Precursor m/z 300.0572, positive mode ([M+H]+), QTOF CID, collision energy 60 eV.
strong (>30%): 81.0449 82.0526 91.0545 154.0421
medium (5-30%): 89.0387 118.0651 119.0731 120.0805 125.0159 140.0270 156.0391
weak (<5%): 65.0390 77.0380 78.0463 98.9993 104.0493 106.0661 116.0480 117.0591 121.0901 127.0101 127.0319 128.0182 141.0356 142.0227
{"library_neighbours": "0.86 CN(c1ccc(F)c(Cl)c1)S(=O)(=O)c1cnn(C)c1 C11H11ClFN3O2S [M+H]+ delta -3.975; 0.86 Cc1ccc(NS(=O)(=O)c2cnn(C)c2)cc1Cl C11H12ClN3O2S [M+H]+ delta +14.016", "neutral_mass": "299.0495", "candidate_formulas": "C12H14ClN3O2S (+1.3 ppm), C10H7F6N3O (+2.0 ppm), C11H16Cl2FNO3 (+2.7 ppm), C10H16ClFNO4P (+3.3 ppm), C10H5N9O3 (-5.4 ppm); 55 CHNOPSFCl formulas within 10 ppm", "formula": "C12H14ClN3O2S", "fragments": "154.0421 C8H9ClN+; 120.0805 C8H10N+; 91.0545 C7H7+; 82.0526 C4H6N2+; 81.0449 C4H5N2+", "diagnostic_ions": "125.0159 = chlorobenzyl; 77.0380 = phenyl", "groups": "aniline nitrogen; sulfonamide; benzene ring; pyrazole; aryl chloride", "smiles": "Cc1[nH]ncc1S(=O)(=O)N(C)c1ccc(C)c(Cl)c1"}
